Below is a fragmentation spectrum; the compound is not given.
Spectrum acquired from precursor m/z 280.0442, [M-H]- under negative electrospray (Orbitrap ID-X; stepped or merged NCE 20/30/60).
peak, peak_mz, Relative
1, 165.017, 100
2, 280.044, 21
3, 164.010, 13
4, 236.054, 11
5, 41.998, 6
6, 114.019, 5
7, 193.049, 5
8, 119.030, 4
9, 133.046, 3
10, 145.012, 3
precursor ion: C13H11FNO3S-
diagnostic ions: 41.998 = cyanate
formula: C13H12FNO3S
rdbe: 8
smiles: Cc1c(C(=O)NC(C)C(=O)O)sc2ccc(F)cc12
